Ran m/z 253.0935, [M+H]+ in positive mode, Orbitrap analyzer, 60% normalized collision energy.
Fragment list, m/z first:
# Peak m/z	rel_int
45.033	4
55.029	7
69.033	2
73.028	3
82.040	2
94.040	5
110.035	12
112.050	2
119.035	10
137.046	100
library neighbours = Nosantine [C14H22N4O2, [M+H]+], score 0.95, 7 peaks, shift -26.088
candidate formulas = C10H18ClFN2S (-0.4 ppm), C10H12N4O4 (+1.5 ppm), C7H13FN4O5 (-3.1 ppm); 7 CHNOPSFCl formulas within 5 ppm
formula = C10H12N4O4
precursor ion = C10H13N4O4+
rdbe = 7
groups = alcohol; imidazole; pyrimidine
smiles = O=c1nc[nH]c2c1ncn2C1CC(O)C(CO)O1
name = 2'-Deoxyinosine
reported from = Homo sapiens
